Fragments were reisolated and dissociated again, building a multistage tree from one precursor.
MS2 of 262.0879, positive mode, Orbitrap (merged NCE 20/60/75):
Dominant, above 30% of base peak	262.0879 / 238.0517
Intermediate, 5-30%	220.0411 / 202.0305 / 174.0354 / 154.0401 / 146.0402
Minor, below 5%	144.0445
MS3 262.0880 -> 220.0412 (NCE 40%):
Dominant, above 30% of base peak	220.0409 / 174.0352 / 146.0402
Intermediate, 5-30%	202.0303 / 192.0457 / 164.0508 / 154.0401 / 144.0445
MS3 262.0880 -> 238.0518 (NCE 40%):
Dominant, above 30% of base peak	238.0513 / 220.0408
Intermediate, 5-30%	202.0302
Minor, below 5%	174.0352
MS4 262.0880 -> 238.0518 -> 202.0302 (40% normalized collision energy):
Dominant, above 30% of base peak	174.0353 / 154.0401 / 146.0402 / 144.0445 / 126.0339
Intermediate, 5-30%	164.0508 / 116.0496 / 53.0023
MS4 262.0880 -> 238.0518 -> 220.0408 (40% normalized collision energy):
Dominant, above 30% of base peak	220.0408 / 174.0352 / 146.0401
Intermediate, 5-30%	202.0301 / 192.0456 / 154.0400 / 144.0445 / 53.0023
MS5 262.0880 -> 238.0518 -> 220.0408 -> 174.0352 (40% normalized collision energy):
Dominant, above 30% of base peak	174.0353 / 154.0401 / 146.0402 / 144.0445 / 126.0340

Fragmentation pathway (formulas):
C14H13FNO3+ -(C3H6)-> C11H7FNO3+
C14H13FNO3+ -(FH5)-> C14H8NO3+ -(H4O2)-> C14H4NO+
C14H13FNO3+ -(FH5)-> C14H8NO3+ -(H2O)-> C14H6NO2+ -(CH2O2)-> C13H4N+
1. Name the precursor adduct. [M+H]+
2. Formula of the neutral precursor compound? C14H12FNO3
3. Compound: flumequine
4. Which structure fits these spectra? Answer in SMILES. CC1CCc2cc(F)cc3c(=O)c(C(=O)O)cn1c23
